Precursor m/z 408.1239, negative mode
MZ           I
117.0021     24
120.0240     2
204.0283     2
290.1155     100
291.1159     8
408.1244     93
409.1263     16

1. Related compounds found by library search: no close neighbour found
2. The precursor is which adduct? [M-H]-
3. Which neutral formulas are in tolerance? C26H19NO4 (-0.6 ppm), C18H23N3O6S (+1.0 ppm), C11H27Cl2FN7O2P (-3.2 ppm), C15H25ClFN5O3S (-9.5 ppm); 160 CHNOPSFCl formulas within 10 ppm
4. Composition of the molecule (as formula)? C18H23N3O6S
5. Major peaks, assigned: 290.1155 C14H16N3O4-, 117.0021 C4H5O2S-
6. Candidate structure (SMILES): O=C(NCC(=O)N1CCN(C2CCS(=O)(=O)C2)CC1)c1ccc2c(c1)OCO2
7. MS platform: Bruker timsTOF Pro 2
8. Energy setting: 20 eV
9. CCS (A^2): 192.7
